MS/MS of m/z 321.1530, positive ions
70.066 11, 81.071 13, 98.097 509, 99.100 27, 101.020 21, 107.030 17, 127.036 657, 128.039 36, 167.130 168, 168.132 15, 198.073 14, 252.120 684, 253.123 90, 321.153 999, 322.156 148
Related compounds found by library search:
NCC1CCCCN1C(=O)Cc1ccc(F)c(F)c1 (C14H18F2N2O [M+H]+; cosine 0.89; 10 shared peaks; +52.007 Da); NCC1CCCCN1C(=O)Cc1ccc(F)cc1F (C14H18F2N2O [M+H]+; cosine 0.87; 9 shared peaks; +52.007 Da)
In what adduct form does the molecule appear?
[M+H]+
What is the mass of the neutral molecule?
320.1449
Which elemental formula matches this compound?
C16H18F2N4O
Inferred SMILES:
c1ncn(CC2CCCN(C(=O)Cc3c(F)cccc3F)C2)n1
Instrument:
Bruker timsTOF Pro 2
CE:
20/40/60 eV combined
Collision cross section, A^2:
169.2
